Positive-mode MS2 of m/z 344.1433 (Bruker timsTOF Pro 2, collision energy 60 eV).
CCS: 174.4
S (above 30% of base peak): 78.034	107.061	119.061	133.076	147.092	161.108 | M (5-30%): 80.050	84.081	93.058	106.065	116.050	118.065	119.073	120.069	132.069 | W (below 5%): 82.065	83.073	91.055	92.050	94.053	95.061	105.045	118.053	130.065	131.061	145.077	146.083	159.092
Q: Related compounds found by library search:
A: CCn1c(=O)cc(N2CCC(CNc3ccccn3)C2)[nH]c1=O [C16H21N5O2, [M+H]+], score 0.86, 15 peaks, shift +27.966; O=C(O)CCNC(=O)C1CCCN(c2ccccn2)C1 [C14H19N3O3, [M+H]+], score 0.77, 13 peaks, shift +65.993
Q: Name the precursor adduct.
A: [M+H]+
Q: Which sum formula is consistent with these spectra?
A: C18H21N3O2S
Q: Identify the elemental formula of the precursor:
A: C18H22N3O2S+
Q: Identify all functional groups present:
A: aniline nitrogen; sulfonamide; benzene ring; pyridine; piperidine
Q: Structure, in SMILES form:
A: c12ccccc1CCN2S(=O)(=O)C1CCCN(c2ccccn2)C1
